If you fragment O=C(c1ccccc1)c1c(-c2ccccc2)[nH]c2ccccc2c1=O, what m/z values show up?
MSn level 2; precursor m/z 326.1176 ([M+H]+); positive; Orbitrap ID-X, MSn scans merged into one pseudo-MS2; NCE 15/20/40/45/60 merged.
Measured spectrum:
165.070 61
191.073 12
192.081 4
203.073 3
204.081 9
220.076 25
248.071 100
326.118 60
